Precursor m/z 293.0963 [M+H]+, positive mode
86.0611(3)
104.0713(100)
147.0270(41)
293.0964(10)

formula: C14H16N2O3S
precursor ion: C14H17N2O3S+
smiles: C1OCC(O)C1NC(=O)NCc1cc2ccccc2s1
name: rac-1-[(1-benzothiophen-2-yl)methyl]-3-[(3R,4R)-4-hydroxyoxolan-3-yl]urea
instrument: Bruker timsTOF Pro 2
collision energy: 20 eV
ccs: 164.3
